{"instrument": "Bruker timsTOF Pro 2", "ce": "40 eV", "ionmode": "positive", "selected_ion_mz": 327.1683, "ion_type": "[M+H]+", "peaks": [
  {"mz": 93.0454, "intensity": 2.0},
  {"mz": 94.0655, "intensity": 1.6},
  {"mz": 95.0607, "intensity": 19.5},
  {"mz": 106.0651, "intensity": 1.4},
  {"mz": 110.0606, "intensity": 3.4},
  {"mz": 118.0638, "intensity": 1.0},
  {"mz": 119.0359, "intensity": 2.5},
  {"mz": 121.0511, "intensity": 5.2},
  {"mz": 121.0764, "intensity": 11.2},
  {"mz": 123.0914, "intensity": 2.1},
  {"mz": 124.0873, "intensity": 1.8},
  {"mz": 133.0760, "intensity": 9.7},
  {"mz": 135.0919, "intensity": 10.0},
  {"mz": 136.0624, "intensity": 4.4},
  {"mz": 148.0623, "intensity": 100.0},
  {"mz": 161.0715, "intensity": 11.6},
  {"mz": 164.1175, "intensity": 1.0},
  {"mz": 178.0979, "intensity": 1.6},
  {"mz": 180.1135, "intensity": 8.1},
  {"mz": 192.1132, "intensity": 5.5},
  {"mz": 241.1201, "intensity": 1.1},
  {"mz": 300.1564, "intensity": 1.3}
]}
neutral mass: 326.1604
precursor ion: C15H19N8O+
fragments: 161.0715 C9H9N2O+, 148.0623 C6H6N5+, 95.0607 C5H7N2+
formula: C15H18N8O
groups: lactam; aniline nitrogen; pyrazole; pyrimidine
smiles: CN1C(=O)CC(CNc2ncnc3[nH]ncc23)C1c1cnn(C)c1
